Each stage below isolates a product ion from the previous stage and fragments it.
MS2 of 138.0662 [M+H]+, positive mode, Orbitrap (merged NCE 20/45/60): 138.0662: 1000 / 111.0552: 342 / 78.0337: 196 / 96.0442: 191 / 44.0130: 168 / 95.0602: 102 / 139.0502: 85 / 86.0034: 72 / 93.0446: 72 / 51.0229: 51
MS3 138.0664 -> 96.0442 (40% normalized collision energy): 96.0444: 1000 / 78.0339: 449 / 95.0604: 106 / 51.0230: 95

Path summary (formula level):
C6H8N3O+ -(CH2N2)-> C5H6NO+
FORMULA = C6H7N3O
CLASS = Pyridines and derivatives / Pyridinecarboxylic acids and derivatives
NP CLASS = Alkaloids / Peptide alkaloids / Simple amide alkaloids
NAME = 6-aminonicotinamide
SMILES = NC(=O)c1ccc(N)nc1
REPORTED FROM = Escherichia coli
